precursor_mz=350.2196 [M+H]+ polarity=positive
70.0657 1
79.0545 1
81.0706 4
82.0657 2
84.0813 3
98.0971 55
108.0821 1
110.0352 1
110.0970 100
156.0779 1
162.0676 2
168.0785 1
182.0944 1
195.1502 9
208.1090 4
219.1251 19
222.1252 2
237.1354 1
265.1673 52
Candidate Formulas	C17H27N5O3 (+2.7 ppm), C14H31N5O3S (-7.0 ppm), C14H29ClFN7 (-9.7 ppm); 19 CHNOPSFCl formulas within 10 ppm
Formula	C17H27N5O3
Diagnostic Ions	84.0813 = tetrahydropyridinium (piperidine type)
Smiles	CCOC(=O)c1c[nH]n(C2CCN(C(C)C(=O)NC3CC3)CC2)c1=N
Instrument	Bruker timsTOF Pro 2
Collision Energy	40 eV
Ccs	188.1
